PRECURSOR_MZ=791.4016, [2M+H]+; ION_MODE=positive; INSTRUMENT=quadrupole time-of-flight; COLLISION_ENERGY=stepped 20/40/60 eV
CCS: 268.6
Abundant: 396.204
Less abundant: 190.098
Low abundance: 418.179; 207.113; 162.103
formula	C21H25N5O3
groups	amide, lactam, methoxy, benzene ring, piperidine, pyrimidine
smiles	COc1ccc(NC(=O)C2CCN(c3ncccn3)CC2)cc1N1CCCC1=O
